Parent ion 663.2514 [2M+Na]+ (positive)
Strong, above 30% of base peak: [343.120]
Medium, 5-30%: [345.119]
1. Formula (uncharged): C15H20N4O2S
2. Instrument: Bruker timsTOF Pro 2
3. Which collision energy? stepped 20/40/60 eV
4. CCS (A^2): 248.4
